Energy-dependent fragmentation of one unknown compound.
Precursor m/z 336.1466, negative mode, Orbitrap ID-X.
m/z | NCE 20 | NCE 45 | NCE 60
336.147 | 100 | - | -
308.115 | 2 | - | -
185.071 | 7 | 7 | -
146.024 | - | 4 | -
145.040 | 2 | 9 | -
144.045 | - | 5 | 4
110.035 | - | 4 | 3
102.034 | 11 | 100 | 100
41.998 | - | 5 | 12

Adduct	[M-H]-
Fragments	41.998 CNO-
Formula	C18H19N5O2
Smiles	CCOc1nccnc1N1CCC(NC(=O)c2ccc(C#N)cc2)C1
Name	4-CYANO-N-[1-(3-ETHOXYPYRAZIN-2-YL)PYRROLIDIN-3-YL]BENZAMIDE
